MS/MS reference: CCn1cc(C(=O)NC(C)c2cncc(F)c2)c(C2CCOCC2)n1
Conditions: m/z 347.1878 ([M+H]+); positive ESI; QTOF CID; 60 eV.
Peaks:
(96.025;29) <C5H3FN+>,
(106.066;29) <C7H8N+>,
(107.064;17),
(109.040;14),
(109.077;17),
(124.056;100) <C7H7FN+>,
(133.076;49) <C8H9N2+>,
(161.108;19)
